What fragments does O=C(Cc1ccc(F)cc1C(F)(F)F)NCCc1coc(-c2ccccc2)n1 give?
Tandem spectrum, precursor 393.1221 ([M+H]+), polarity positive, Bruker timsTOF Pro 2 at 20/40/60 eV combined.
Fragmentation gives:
69.034:7[C4H5O+] 77.040:3 104.050:33 105.034:10 117.070:10 127.036:5[C7H5F2+] 144.081:12[C10H10N+] 160.076:21 172.076:93[C11H10NO+] 177.033:26[C8H5F4+] 189.103:5 393.123:100[C20H17F4N2O2+]
CCS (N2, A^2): 181.3
